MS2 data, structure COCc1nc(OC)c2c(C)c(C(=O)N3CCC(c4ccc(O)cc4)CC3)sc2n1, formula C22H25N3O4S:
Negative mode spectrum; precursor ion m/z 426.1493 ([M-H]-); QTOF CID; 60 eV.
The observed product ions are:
70.996	4
119.051	100
132.060	7
163.984	7
195.019	4
208.031	10
216.043	7
396.103	10
CCS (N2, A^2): 224.0
